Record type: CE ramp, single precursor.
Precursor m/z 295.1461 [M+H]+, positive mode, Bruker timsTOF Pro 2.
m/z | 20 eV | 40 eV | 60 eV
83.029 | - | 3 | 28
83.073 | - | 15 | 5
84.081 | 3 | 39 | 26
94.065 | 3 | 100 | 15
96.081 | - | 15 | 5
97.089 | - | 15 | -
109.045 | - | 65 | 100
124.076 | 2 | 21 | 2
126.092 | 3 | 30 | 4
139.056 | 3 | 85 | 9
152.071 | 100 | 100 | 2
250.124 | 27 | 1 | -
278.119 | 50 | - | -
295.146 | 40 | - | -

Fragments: 278.119 C15H17FNO3+; 250.124 C14H17FNO2+; 139.056 C8H8FO+; 126.092 C7H12NO+; 109.045 C7H6F+; 97.089 C6H11N+; 96.081 C6H10N+; 94.065 C6H8N+
Formula: C15H19FN2O3
Name: 1-[2-(5-fluoro-2-methylphenoxy)acetyl]piperidine-3-carboxamide
Smiles: Cc1ccc(F)cc1OCC(=O)N1CCCC(C(N)=O)C1
